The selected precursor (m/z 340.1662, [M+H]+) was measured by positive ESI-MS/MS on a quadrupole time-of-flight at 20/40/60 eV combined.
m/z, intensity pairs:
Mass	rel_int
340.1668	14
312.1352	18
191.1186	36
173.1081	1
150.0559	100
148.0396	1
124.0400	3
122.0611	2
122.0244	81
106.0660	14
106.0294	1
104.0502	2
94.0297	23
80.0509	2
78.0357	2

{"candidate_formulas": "C11H23ClFN7O2 (+1.0 ppm), C19H21N3O3 (+1.9 ppm), C17H23F2N3S (+2.5 ppm), C9H19F6N7 (-5.0 ppm), C14H27F2N3S2 (-7.4 ppm); 44 CHNOPSFCl formulas within 10 ppm", "formula": "C19H21N3O3", "groups": "amide; lactam; benzene ring; pyridine", "smiles": "CCOc1ncccc1C(=O)N(C)C1CCN(c2ccccc2)C1=O"}
